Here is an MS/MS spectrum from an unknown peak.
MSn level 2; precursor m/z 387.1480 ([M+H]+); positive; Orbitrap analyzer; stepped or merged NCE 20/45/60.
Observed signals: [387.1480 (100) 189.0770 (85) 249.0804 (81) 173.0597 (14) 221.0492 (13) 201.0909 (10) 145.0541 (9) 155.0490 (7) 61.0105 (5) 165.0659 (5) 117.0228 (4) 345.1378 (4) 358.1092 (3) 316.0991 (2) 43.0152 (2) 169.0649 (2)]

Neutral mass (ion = [M+H]+): 387.1480 - 1.0073 = 386.1407 Da.
My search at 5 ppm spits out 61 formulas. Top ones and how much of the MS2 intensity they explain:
C14H23ClN8OS +0.8 ppm, 99%
C19H22N4O3S -1.4 ppm, 99%
C12H22N10OS2 -3.2 ppm, 99%
No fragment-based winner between C19H22N4O3S and C12H22N10OS2; C19H22N4O3S is assigned (-1.4 ppm, RDBE 11).
Reading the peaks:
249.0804 C11H13N4OS+, loss of C8H10O2
221.0492 C9H9N4OS+, loss of C10H14O2
201.0909 C13H13O2+, loss of C6H10N4OS
189.0770 C9H9N4O+, loss of C10H14O2S
173.0597 C11H9O2+, loss of C8H14N4OS
155.0490 C11H7O+, loss of C8H16N4O2S
145.0541 C4H9N4S+, loss of C15H14O3
Solution: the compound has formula C19H22N4O3S and SMILES CCOc1cc(C2C3=C(CCCC3=O)Nc3nc(SCC)nn32)ccc1O.
